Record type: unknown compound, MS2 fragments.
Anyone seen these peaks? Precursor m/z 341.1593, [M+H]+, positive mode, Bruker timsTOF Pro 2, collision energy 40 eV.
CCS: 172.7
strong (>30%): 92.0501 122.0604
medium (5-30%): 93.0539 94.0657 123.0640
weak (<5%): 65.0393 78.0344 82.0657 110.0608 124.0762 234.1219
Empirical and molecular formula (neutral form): C16H19F3N4O. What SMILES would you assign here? COc1ncccc1CN1CCC(c2nc(C(F)(F)F)c[nH]2)CC1.
